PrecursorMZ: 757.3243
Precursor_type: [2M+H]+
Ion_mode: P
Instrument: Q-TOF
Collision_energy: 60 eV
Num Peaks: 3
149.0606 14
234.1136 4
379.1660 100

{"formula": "C22H22N2O4", "precursor_ion": "C44H45N4O8+", "fragments": "379.1660 C22H23N2O4+; 234.1136 C13H16NO3+; 149.0606 C9H9O2+", "smiles": "CCN(Cc1ccc2c(c1)OCCO2)C(=O)Cn1ccc(=O)c2ccccc21"}
